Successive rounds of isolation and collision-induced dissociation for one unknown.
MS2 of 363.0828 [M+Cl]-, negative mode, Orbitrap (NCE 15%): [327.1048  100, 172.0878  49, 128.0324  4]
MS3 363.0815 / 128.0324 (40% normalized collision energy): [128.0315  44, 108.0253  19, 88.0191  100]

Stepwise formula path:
C17H14ClF2N4O-, minus C11H10ClN3O gives C6H4F2N-
Which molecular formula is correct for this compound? C17H14F2N4O. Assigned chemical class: Pyrazoles. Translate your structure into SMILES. Cc1cc(NC(=O)Nc2ccc(F)c(F)c2)n(-c2ccccc2)n1.
